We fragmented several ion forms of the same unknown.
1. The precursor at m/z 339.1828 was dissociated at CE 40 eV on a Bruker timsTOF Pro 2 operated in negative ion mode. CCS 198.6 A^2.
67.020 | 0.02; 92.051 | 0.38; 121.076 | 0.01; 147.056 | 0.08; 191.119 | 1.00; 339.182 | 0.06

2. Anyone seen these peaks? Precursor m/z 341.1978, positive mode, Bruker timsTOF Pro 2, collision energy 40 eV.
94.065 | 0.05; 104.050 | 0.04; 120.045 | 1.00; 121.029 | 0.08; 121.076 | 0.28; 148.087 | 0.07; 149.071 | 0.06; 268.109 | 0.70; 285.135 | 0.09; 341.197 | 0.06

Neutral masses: 340.1901 from 339.1828 as [M-H]-; 340.1905 from 341.1978 as [M+H]+.
FORMULA: C19H24N4O2
FRAGMENTS: from the [M-H]- precursor, 191.119 C11H15N2O-; 147.056 C8H7N2O-; 92.051 C6H6N-
SMILES: CCC(C)NC(=O)c1ccc(NC(=O)C2CCn3cncc3C2)cc1
NAME: N-{4-[(butan-2-yl)carbamoyl]phenyl}-5H,6H,7H,8H-imidazo[1,5-a]pyridine-7-carboxamide
